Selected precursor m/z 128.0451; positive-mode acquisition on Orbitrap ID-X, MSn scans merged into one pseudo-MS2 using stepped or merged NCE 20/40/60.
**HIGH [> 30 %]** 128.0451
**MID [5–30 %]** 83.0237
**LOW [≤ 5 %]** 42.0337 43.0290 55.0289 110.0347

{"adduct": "[M+H]+", "formula": "C4H5N3O2", "rdbe": "4", "smiles": "Cn1cnc(C(=O)O)n1", "name": "1-Methyl-1H-1,2,4-triazole-3-carboxylic acid"}
